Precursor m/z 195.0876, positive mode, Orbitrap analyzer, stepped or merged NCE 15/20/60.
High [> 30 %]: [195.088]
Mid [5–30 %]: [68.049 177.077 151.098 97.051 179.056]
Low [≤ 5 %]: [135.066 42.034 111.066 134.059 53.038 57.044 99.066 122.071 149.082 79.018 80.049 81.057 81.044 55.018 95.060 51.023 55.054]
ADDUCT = [M+H]+
PRECURSOR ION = C8H11N4O2+
FRAGMENTS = 177.077 C8H9N4O+, 151.098 C7H11N4+, 68.049 C4H6N+
FORMULA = C8H10N4O2
GROUPS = carboxylic acid, aniline nitrogen
SMILES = CC1=C(C(=O)O)Cn2ncnc2N1C
